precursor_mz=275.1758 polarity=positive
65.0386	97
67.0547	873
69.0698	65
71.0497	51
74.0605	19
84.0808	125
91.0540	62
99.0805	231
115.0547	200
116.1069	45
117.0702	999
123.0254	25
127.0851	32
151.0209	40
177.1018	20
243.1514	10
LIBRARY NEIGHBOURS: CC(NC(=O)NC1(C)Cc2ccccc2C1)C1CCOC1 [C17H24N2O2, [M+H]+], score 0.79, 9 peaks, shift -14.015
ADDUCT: [M+H]+
FORMULA: C16H22N2O2
PRECURSOR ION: C16H23N2O2+
FRAGMENTS: 117.0702 C9H9+; 115.0547 C9H7+; 99.0805 C6H11O+; 91.0540 C7H7+; 84.0808 C5H10N+; 69.0698 C5H9+; 67.0547 C5H7+; 65.0386 C5H5+
GROUPS: methoxy; urea; benzene ring
SMILES: COCC(NC(=O)NC1Cc2ccccc2C1)C1CC1
INSTRUMENT: Bruker timsTOF Pro 2
COLLISION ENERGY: 40 eV
CCS: 164.3
